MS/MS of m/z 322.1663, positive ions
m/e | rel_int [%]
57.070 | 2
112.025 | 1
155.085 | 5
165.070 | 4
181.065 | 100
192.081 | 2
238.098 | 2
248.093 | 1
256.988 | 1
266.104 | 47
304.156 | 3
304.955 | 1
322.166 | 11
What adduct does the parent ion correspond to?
[M+H]+
Possible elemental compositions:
C18H19N5O (+0.2 ppm), C10H20F5N5O (+0.7 ppm), C18H27NS2 (+1.7 ppm), C7H22ClF2N9O (-4.3 ppm); 13 CHNOPSFCl formulas within 5 ppm
Deduce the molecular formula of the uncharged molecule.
C18H19N5O
Motif-indicating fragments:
57.070 = butyl cation
Identify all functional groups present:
amide; benzene ring
Name:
N-(2-butyl-2H-tetraazol-5-yl)[1,1'-biphenyl]-4-carboxamide
Suggested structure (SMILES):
CCCCn1nnc(NC(=O)c2ccc(-c3ccccc3)cc2)n1
Instrument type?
Orbitrap ID-X
Collision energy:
NCE 30%
